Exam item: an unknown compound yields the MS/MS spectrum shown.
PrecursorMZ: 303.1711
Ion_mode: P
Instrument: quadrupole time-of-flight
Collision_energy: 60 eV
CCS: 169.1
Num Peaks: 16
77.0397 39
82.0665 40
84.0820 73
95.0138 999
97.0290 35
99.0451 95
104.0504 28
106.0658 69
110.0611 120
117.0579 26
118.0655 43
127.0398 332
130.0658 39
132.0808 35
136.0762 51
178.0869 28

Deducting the [M+H]+ adduct from the precursor gives 303.1711 - 1.0073 = 302.1638 Da.
Entry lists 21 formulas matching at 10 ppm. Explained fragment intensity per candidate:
C14H23FN2O4 -1.2 ppm, 90%
C17H22N2O3 +2.6 ppm, 100%
C11H23N6O2P +6.0 ppm, 82%
C10H19FN8O2 +7.7 ppm, 82%
C14H26N2O3S -8.6 ppm, 90%
best_formula=C17H22N2O3 ppm_error=+2.6 rdbe=8
Candidate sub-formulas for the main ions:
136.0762 C8H10NO+, loss of C9H13NO2
127.0398 C6H7O3+, loss of C11H16N2
118.0655 C8H8N+, loss of C9H15NO3
110.0611 C6H8NO+, loss of C11H15NO2
106.0658 C7H8N+, loss of C10H15NO3
99.0451 C5H7O2+, loss of C12H16N2O
95.0138 C5H3O2+, loss of C12H20N2O
84.0820 C5H10N+, loss of C12H13NO3; tetrahydropyridinium (piperidine type)
82.0665 C5H8N+, loss of C12H15NO3
Solution: methyl 1-[3-(phenylamino)piperidine-1-carbonyl]cyclopropane-1-carboxylate (C17H22N2O3), SMILES C1(Nc2ccccc2)CCCN(C(=O)C2(C(=O)OC)CC2)C1.
